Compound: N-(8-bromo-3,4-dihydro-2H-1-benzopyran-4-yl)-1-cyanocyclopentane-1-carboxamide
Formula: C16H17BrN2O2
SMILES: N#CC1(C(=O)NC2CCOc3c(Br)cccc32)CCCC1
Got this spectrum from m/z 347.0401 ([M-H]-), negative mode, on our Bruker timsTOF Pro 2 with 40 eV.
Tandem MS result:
mass/charge | INTENSITY | ion
94.0668 | 100 | C6H8N-
170.9453 | 81 | C6H4BrO-
92.0518 | 46 | C6H6N-
78.9196 | 37 | Br-
319.0042 | 4 | 
Ion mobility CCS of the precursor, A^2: 174.7
